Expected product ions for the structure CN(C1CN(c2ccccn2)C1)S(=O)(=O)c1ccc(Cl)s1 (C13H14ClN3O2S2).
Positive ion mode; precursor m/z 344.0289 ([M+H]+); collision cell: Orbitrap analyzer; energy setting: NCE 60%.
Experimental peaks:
+++ (30-100%): 107.0600 119.0600 96.0440. ++ (5-30%): 133.0757 57.0570 78.0335 70.0648 56.0492. + (0-5%): 105.0444 120.0678 180.9179 162.1022.
